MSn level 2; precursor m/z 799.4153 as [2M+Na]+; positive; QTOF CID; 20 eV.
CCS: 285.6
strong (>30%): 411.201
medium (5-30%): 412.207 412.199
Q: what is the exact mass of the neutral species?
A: 388.2111
Q: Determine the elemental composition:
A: C20H28N4O4
Q: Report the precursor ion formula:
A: C40H56N8NaO8+
